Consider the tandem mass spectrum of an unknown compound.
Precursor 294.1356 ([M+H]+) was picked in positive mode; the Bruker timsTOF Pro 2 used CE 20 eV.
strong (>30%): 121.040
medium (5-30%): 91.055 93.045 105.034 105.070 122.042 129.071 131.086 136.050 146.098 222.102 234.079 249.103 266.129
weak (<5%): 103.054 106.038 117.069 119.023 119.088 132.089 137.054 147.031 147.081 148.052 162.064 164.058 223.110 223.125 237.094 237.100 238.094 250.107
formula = C16H15N5O
smiles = O=C(NCC1(c2ccccc2)CC1)c1cccn2nnnc12
